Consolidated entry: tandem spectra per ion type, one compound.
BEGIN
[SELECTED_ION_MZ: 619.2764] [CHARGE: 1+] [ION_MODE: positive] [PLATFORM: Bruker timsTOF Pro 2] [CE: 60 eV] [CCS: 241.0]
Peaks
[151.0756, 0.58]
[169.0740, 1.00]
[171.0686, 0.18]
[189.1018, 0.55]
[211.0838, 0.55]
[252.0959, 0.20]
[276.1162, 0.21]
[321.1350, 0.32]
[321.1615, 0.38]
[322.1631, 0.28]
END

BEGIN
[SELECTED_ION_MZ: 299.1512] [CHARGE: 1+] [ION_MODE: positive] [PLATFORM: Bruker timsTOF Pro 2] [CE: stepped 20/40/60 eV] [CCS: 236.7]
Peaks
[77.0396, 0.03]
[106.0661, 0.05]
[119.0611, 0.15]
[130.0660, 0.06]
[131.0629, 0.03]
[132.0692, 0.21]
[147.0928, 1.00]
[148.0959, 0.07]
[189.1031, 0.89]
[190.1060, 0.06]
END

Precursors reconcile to 298.1436 from 619.2764 as [2M+Na]+, 298.1439 from 299.1512 as [M+H]+.
- What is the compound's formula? C16H18N4O2
- Assign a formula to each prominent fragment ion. from the [2M+Na]+ precursor, 211.0838 C11H12N2NaO+, 189.1018 C11H13N2O+, 169.0740 C9H10N2Na+
- Assigned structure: CC1CC(=O)Nc2ccccc2N1Cc1nc(C2CC2)no1
